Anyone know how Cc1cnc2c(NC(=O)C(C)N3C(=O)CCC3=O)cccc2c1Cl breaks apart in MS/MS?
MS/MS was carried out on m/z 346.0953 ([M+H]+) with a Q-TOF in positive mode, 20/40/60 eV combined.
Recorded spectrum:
strong (>30%): 126.0559 328.0858 346.0960
medium (5-30%): 98.0613 154.0508 193.0545 203.0379 229.0540
weak (<5%): 158.0848 219.0697 300.0908
